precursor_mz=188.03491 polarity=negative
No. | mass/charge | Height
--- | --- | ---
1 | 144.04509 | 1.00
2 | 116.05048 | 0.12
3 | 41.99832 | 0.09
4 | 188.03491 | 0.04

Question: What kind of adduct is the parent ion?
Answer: [M-H]-
Question: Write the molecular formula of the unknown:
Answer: C10H7NO3
Question: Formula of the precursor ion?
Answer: C10H6NO3-
Question: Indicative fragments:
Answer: 41.99832 = cyanate
Question: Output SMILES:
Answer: O=C(O)c1cc2ccccc2c(=O)[nH]1
Question: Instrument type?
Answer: Orbitrap ID-X, MSn scans merged into one pseudo-MS2
Question: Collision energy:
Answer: NCE 15/20/40/60 merged
